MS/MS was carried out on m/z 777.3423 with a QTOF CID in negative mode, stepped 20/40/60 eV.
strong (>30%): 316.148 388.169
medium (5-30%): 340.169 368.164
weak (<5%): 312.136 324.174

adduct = [2M-H]-
formula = C20H24FN3O4
precursor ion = C40H47F2N6O8-
rdbe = 10
smiles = c1(NC(=O)c2cn(C)nc2C2CCCCC2)ccc(OC(C)C(=O)O)c(F)c1
